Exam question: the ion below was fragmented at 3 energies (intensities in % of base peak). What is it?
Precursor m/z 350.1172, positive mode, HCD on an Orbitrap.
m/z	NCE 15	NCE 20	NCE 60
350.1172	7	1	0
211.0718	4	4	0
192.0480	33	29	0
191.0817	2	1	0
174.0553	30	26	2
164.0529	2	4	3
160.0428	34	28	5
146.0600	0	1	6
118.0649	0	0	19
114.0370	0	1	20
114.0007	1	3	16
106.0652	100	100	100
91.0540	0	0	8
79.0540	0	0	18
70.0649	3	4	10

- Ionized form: [M+H]+
- For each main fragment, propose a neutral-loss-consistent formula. 192.0480 C10H10NOS+, 174.0553 C10H8NO2+, 160.0428 C6H10NO2S+, 118.0649 C8H8N+, 114.0370 C5H8NS+, 114.0007 C4H4NOS+, 106.0652 C7H8N+, 79.0540 C6H7+
- Composition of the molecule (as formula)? C16H19N3O4S
- Which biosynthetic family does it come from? Amino acids and Peptides; β-lactams
- Give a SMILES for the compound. CC1(C)SC2C(NC(=O)C(N)c3ccccc3)C(=O)N2C1C(=O)O
- Chemical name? Ampicillin
